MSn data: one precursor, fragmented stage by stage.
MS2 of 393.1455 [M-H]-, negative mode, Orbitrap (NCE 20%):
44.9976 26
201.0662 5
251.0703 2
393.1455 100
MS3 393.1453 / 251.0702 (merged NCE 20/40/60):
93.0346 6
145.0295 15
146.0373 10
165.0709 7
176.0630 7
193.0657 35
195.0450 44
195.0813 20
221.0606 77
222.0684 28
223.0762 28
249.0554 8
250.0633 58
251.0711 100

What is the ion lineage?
C22H21N2O5-, minus C6H10N2O2 gives C16H11O3-
Q: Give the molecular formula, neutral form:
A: C22H22N2O5
Q: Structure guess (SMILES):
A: CN(C)CCN1C(=O)C(=O)C(=C(O)c2ccccc2)C1c1ccc2c(c1)OCO2
